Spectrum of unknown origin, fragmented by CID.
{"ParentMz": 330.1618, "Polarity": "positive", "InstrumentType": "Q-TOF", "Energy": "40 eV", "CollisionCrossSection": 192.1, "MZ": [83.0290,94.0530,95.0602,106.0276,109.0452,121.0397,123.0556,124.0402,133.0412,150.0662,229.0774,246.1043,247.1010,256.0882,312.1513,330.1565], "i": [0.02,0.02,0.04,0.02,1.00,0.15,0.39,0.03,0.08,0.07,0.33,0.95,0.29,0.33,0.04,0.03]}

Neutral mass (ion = [M+H]+): 330.1618 - 1.0073 = 329.1545 Da.
Taking C18H20FN3O2 from the 39 candidates at 10 ppm (+1.7 ppm error, RDBE 10).
Fragment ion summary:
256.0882 C14H11FN3O+, loss of C4H10O
246.1043 C13H13FN3O+, loss of C5H8O
229.0774 C13H10FN2O+, loss of C5H11NO
123.0556 C6H7N2O+, loss of C12H14FNO
109.0452 C7H6F+, loss of C11H15N3O2; fluorobenzyl
Assigned: 6-(2,2-dimethylpropanamido)-N-[(4-fluorophenyl)methyl]pyridine-3-carboxamide / C18H20FN3O2 / CC(C)(C)C(=O)Nc1ccc(C(=O)NCc2ccc(F)cc2)cn1
